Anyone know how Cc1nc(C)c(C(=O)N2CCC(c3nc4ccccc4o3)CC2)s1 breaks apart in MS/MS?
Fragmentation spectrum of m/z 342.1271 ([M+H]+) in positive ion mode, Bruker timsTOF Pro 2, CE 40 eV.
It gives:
# abundant (over 30%)
140.0172 [C6H6NOS+]
# less abundant (5 to 30%)
112.0223 [C5H6NS+] 186.0925 [C12H12NO+] 203.1188 [C12H15N2O+] 229.0981 [C13H13N2O2+] 342.1281 [C18H20N3O2S+]
# low abundance (up to 5%)
70.9960 160.0765 [C10H10NO+]
